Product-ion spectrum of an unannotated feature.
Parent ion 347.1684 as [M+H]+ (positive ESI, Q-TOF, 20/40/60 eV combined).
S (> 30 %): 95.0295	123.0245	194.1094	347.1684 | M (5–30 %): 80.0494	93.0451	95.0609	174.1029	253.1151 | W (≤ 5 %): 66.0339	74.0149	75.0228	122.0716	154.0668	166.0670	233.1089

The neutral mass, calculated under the [M+H]+ assumption, is 347.1684 - 1.0073 = 346.1611 Da.
Taking C18H20F2N4O from the 58 candidates at 10 ppm (+1.8 ppm error, RDBE 10).
Formulas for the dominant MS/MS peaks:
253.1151 C13H15F2N2O+, loss of C5H6N2
194.1094 C10H13FN3+, loss of C8H8FNO
174.1029 C10H12N3+, loss of C8H9F2NO
123.0245 C7H4FO+, loss of C11H17FN4
95.0609 C5H7N2+, loss of C13H14F2N2O
95.0295 C6H4F+, loss of C12H17FN4O
93.0451 C5H5N2+, loss of C13H16F2N2O
80.0494 C5H6N+, loss of C13H15F2N3O
75.0228 C6H3+, loss of C12H18F2N4O
Annotated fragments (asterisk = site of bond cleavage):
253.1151 *N1CC(F)CC1CN(C)C(=O)c1ccc(F)cc1
194.1094 *CC1CC(F)CN1Cc1cncnc1
174.1029 *CC1CC(*)CN1Cc1cncnc1
123.0245 *C(=O)c1ccc(F)cc1
Result: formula C18H20F2N4O, SMILES C(C1CC(F)CN1Cc1cncnc1)N(C)C(=O)c1ccc(F)cc1
